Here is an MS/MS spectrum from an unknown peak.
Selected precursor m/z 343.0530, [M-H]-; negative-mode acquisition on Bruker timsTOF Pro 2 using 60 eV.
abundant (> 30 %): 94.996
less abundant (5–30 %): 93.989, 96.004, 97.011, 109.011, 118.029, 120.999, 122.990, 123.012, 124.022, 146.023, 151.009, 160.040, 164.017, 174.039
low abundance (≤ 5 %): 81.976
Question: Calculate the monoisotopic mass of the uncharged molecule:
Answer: 344.0598
Question: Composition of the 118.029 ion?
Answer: C7H4NO-
Question: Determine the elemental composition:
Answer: C14H17ClN2O4S
Question: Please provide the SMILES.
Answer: O=C(O)CN1CCCCC(NC(=O)Cc2ccc(Cl)s2)C1=O
